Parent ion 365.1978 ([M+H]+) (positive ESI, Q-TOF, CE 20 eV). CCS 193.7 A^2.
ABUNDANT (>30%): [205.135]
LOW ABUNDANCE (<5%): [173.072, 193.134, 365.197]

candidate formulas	C12H26FN8O2P (+1.3 ppm), C21H24N4O2 (+1.6 ppm), C18H28N4O2S (-7.6 ppm); 50 CHNOPSFCl formulas within 10 ppm
formula	C21H24N4O2
precursor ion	C21H25N4O2+
fragments	205.135 C12H17N2O+, 193.134 C11H17N2O+
smiles	c1(CCN2CCN(Cc3cccc(O)c3)CC2)nc2ccccc2c(=O)[nH]1
